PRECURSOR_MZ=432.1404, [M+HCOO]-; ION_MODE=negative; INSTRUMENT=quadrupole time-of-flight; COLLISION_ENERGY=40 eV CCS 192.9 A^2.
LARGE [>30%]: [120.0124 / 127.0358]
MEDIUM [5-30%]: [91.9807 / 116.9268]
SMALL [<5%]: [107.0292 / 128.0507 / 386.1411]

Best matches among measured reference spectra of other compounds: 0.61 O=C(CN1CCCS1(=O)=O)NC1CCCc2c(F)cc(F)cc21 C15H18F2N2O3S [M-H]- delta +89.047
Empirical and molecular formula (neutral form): C17H23F2N3O3S
Deduced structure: O=C(NCCc1cc(F)ccc1F)N1CCCC(N2CCCS2(=O)=O)C1
